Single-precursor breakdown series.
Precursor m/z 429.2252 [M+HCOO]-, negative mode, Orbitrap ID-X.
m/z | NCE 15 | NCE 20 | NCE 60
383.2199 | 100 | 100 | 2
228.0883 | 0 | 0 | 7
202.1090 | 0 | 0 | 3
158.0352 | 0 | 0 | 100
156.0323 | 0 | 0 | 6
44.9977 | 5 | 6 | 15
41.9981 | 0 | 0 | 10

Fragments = 383.2199 C20H27N6O2-
Formula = C20H28N6O2
Smiles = CN(C)c1ncn(-c2cccc(NC(=O)N3CCC(C4CCOCC4)C3)c2)n1
